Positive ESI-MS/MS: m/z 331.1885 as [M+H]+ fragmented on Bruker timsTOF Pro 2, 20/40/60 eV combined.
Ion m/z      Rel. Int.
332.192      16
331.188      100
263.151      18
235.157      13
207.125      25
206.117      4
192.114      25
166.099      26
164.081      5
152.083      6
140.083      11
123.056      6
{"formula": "C16H22N6O2", "smiles": "COc1cc(C)nc(N2CCN(C(=O)C(C)n3ccnc3)CC2)n1"}
